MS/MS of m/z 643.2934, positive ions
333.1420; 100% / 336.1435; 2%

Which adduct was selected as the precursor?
[2M+Na]+
Mass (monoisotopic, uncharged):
310.1529
Molecular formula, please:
C15H22N2O5
Note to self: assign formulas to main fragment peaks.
333.1420 C15H22N2NaO5+
Which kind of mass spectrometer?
Bruker timsTOF Pro 2
CE:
20 eV
Collision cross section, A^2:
247.7
